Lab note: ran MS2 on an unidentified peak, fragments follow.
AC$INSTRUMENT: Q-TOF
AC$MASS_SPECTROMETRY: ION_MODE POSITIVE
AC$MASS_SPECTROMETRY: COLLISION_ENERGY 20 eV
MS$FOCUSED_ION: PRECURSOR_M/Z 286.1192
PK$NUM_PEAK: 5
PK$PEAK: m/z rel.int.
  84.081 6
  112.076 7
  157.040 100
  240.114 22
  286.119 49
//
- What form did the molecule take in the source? [M+H]+
- Can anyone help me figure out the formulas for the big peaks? 240.114 C14H14N3O+; 157.040 C9H5N2O+; 112.076 C6H10NO+; 84.081 C5H10N+
- Which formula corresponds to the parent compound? C15H15N3O3
- Which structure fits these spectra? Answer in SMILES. CC1(C(=O)O)CCN(C(=O)c2ccc3nccnc3c2)C1
